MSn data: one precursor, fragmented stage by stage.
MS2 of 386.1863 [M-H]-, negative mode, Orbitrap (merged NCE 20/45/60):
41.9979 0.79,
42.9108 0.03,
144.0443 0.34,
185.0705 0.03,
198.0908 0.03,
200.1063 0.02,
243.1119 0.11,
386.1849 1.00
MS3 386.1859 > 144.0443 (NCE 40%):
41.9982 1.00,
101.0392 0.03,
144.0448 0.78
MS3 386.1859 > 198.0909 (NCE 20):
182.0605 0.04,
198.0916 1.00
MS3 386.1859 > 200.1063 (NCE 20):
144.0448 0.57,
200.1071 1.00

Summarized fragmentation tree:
C24H24N3O2- -(C11H12N2O)-> C13H12NO-
formula	C24H25N3O2
smiles	c12ccccc1c(=O)n(CC(C)C)cc2C(=O)NCCc1c[nH]c2ccccc12
